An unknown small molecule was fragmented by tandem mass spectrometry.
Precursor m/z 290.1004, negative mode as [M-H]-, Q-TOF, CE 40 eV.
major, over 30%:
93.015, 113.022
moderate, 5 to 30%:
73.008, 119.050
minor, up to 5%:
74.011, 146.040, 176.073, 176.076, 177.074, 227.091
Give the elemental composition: C16H15F2NO2. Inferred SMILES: O=C(NCCCc1ccc(O)cc1)c1ccc(F)cc1F.
